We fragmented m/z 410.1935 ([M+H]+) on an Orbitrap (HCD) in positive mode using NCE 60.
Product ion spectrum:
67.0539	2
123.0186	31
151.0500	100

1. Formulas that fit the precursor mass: C20H23N7O3 (0.0 ppm), C16H27F3N5O2P (+1.9 ppm), C13H29F2N3O9 (-2.4 ppm), C17H29F2N3O4S (+3.8 ppm); 49 CHNOPSFCl formulas within 5 ppm
2. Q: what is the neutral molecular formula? C20H23N7O3
3. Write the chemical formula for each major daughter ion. 151.0500 C7H7N2O2+; 123.0186 C5H3N2O2+
4. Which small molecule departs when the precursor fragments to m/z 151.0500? C13H17N5O
5. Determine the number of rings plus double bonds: 13
6. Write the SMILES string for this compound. Cn1cc(-c2cnc(OC3CCN(C(=O)c4cnn5c4OCCC5)CC3)nc2)cn1
